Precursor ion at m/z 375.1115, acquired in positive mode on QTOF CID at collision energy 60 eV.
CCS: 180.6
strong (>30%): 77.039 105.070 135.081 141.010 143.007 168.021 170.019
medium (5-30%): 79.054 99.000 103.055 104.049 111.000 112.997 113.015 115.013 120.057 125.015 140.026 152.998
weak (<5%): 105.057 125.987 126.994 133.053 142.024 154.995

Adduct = [M+H]+
Formula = C19H19ClN2O4
Smiles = COc1ccccc1CCNC(=O)CN1C(=O)COc2ccc(Cl)cc21
